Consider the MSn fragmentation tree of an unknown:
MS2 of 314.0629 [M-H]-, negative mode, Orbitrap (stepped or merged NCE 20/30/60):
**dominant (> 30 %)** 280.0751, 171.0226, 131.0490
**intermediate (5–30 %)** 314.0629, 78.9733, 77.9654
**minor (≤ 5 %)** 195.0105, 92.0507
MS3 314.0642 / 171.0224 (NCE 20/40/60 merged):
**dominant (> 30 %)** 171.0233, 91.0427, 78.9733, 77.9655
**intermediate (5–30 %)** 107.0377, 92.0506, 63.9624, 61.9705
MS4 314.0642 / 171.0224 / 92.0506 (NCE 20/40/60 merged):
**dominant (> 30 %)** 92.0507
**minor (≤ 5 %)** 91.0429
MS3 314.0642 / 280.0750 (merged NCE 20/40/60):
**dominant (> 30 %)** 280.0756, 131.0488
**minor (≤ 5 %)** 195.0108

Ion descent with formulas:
C12H16N3O3S2-, minus C6H9NOS gives C6H7N2O2S-, minus HNO2S gives C6H6N-
C12H16N3O3S2-, minus H2S gives C12H14N3O3S-
Formula: C12H17N3O3S2. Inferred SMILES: NS(=O)(=O)c1ccc(NC(=S)NCC2CCCO2)cc1.
